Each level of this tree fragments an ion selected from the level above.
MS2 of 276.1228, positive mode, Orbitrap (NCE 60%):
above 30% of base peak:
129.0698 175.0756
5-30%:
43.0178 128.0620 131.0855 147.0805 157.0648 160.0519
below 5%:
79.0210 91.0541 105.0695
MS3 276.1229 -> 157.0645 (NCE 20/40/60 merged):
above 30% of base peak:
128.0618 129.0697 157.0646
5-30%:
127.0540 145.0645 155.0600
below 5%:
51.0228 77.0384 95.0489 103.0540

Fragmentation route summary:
C15H18NO4+ -(C4H9NO3)-> C11H9O+
Adduct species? [M+NH4]+. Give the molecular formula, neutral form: C15H14O4. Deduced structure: CC(=O)Oc1cc(C)c(OC(C)=O)c2ccccc12. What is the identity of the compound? Acetomenaphthone.
